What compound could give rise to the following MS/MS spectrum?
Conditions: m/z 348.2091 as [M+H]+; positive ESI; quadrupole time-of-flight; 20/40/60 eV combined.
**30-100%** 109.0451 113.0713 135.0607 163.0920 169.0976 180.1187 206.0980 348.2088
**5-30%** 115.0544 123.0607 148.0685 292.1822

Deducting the [M+H]+ adduct from the precursor gives 348.2091 - 1.0073 = 347.2018 Da.
There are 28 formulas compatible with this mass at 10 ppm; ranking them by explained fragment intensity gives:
C19H26FN3O2 +2.6 ppm, 100%
C12H23F2N9O +7.1 ppm, 77%
C12H26FN9S +0.7 ppm, 76%
Result: C19H26FN3O2 explains the most MS/MS signal at +2.6 ppm, RDBE 8.
MS2 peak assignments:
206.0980 C12H13FNO+, loss of C7H14N2O
180.1187 C11H15FN+, loss of C8H12N2O2
169.0976 C8H13N2O2+, loss of C11H14FN
163.0920 C11H12F+, loss of C8H15N3O2
135.0607 C9H8F+, loss of C10H19N3O2
113.0713 C5H9N2O+, loss of C14H18FNO
109.0451 C7H6F+, loss of C12H21N3O2; fluorobenzyl
Candidate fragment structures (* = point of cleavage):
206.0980 *C(=O)N1CCC(c2cccc(F)c2)CC1
180.1187 *N1CCC(c2cccc(F)c2)CC1
169.0976 *C(=O)NC1CCN(C(=O)CC)C1
163.0920 *CCC(CC*)c1cccc(F)c1
The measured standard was 4-(3-fluorophenyl)-N-(1-propanoylpyrrolidin-3-yl)piperidine-1-carboxamide (C19H26FN3O2), SMILES CCC(=O)N1CCC(NC(=O)N2CCC(c3cccc(F)c3)CC2)C1.
